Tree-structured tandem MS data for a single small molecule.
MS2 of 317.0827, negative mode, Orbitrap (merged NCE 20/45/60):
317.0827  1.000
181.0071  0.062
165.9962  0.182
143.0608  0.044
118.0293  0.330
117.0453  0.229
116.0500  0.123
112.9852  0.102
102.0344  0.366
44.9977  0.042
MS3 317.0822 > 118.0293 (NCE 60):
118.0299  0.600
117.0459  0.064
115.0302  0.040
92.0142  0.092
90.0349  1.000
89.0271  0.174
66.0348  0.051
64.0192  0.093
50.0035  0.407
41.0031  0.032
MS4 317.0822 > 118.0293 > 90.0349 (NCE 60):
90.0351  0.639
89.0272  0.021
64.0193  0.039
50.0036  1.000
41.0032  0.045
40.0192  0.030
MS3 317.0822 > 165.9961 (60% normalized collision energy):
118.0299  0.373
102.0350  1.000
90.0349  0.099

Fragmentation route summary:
C13H13N6O2S- -(C6H9N5)-> C7H4NO2S-
{"adduct": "[M-H]-", "formula": "C13H14N6O2S", "smiles": "c1(C#N)ccc(S(=O)(=O)NC2CCc3nnnn3CC2)cc1", "name": "4-cyano-N-{5H,6H,7H,8H,9H-[1,2,3,4]tetrazolo[1,5-a]azepin-7-yl}benzene-1-sulfonamide"}
